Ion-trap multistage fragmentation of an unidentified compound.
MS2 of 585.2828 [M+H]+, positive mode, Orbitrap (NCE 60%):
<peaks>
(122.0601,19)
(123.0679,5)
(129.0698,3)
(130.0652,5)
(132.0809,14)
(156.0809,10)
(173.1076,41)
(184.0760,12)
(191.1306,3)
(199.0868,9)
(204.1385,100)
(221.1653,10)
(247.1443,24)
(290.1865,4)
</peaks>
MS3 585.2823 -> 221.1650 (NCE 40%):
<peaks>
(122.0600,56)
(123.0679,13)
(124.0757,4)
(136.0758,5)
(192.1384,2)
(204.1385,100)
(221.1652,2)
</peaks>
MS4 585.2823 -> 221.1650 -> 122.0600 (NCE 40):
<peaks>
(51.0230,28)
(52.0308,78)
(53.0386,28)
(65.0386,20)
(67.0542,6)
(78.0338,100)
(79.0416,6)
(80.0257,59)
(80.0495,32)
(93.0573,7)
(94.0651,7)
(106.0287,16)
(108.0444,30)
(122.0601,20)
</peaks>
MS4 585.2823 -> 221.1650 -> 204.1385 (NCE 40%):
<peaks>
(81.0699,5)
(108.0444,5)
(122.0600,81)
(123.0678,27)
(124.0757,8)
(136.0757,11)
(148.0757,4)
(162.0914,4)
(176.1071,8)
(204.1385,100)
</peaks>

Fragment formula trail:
C32H37N6O5+ -(C19H16N4O4)-> C13H21N2O+ -(C6H13N)-> C7H8NO+
C32H37N6O5+ -(C19H16N4O4)-> C13H21N2O+ -(H3N)-> C13H18NO+
Q: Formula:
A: C32H36N6O5
Q: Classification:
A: Organic acids and derivatives > Carboxylic acids and derivatives > Amino acids, peptides, and analogues
Q: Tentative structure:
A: COc1ccc(C2(CNC(=O)C(C)(Cc3c[nH]c4ccccc34)NC(=O)Nc3ccc([N+](=O)[O-])cc3)CCCCC2)nc1
